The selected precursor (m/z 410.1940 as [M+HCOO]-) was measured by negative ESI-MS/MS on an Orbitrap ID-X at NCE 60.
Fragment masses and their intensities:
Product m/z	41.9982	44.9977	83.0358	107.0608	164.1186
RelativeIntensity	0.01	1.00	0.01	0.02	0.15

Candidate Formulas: C11H27N9O3S (+0.1 ppm), C17H33FNO2PS (+1.2 ppm), C19H23N7O (-1.7 ppm), C17H32ClNO5 (-3.0 ppm); 20 CHNOPSFCl formulas within 5 ppm
Formula: C19H23N7O
Smiles: Cc1[nH]ncc1C1CCN(C(=O)Nc2cccc(-c3ncn(C)n3)c2)CC1
